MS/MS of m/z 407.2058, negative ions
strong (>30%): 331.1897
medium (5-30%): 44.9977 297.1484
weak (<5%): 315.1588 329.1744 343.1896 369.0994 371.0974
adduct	[M+HCOO]-
formula	C21H30O5
class	Hydroxysteroids
np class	Terpenoids / Steroids
smiles	CC12CCC(=O)C=C1CCC1C2C(O)CC2(C)C1CCC2(O)C(=O)CO
name	hydrocortisone
main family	Hominidae
instrument	Orbitrap ID-X
collision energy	NCE 30%
